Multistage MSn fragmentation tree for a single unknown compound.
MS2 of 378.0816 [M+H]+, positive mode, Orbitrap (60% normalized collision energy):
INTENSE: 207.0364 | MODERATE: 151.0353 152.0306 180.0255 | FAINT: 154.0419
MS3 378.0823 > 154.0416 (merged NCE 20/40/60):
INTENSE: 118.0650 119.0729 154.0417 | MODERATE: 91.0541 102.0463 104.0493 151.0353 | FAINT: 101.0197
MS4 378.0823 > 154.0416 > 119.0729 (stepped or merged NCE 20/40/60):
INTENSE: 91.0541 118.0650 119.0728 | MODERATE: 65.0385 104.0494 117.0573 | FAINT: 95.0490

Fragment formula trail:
C18H15ClF2N3O2+ -(C10H6F2N2O2)-> C8H9ClN+ -(Cl)-> C8H9N+
FORMULA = C18H14ClF2N3O2
SMILES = O=C(NCC(O)c1cccc(Cl)c1)c1cn[nH]c1-c1c(F)cccc1F
